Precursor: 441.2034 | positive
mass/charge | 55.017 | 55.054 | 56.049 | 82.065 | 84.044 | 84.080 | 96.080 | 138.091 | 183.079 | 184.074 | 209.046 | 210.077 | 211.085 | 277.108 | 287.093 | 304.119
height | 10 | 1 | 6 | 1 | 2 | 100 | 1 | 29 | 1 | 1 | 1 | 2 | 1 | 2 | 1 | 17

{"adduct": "[M+H]+", "neutral_mass": "440.1961", "formula": "C25H24N6O2", "fragments": "304.119 C17H14N5O+, 138.091 C8H12NO+, 84.080 C5H10N+, 56.049 C3H6N+, 55.017 C3H3O+", "diagnostic_ions": "84.080 = tetrahydropyridinium (piperidine type)", "rdbe": "17", "class": "Benzene and substituted derivatives / Diphenylethers", "smiles": "C=CC(=O)N1CCCC(n2nc(-c3ccc(Oc4ccccc4)cc3)c3c(N)ncnc32)C1", "name": "Ibrutinib", "instrument": "Orbitrap ID-X", "collision_energy": "NCE 60"}
